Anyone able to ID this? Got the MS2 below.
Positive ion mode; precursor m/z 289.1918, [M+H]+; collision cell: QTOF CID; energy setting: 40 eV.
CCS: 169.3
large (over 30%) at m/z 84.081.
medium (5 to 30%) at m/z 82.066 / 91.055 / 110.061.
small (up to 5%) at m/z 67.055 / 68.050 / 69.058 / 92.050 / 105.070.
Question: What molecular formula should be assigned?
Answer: C17H24N2O2
Question: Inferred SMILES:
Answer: CC1(O)CCN(C(=O)NCC2CC(c3ccccc3)C2)C1
